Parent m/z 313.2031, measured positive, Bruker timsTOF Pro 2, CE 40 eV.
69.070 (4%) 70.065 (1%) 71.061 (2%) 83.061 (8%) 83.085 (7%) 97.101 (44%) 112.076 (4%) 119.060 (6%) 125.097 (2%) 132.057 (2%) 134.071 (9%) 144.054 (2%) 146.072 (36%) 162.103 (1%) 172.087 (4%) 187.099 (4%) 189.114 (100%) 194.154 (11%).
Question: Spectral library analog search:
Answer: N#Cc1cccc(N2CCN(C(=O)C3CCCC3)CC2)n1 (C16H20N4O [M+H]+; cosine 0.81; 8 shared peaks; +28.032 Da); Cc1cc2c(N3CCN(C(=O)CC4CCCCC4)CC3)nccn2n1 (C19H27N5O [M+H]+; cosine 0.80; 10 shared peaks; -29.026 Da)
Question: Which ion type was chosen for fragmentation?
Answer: [M+H]+
Question: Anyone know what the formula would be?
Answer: C18H24N4O
Question: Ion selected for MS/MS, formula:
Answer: C18H25N4O+
Question: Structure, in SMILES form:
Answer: N#Cc1ccc(N2CCN(C(=O)CC3CCCCC3)CC2)cn1
